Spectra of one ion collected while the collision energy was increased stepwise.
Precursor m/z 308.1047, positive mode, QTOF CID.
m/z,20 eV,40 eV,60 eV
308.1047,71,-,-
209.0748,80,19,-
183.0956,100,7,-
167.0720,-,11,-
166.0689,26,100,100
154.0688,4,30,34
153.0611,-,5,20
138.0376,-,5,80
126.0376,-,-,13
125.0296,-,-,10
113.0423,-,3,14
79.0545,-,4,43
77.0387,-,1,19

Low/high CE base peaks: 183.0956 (C9H15N2S+) / 166.0689 (C9H12NS+).
- What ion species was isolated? [M+H]+
- Fragment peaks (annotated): 209.0748 C10H13N2OS+, 183.0956 C9H15N2S+, 166.0689 C9H12NS+, 154.0688 C8H12NS+, 153.0611 C8H11NS+, 138.0376 C7H8NS+, 126.0376 C6H8NS+, 125.0296 C6H7NS+
- Elemental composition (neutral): C12H16F3N3OS
- Suggested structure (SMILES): O=C(NCCc1nc2c(s1)CCCC2)NCC(F)(F)F
